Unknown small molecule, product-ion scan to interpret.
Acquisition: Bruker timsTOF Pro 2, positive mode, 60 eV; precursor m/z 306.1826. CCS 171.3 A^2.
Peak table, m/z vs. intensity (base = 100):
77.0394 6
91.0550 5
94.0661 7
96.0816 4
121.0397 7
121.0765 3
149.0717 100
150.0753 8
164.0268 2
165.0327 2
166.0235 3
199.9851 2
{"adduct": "[M+H]+", "formula": "C16H23N3O3", "smiles": "O=C(O)CCC1CCCN(C(=O)c2n[nH]c3c2CCCC3)C1"}
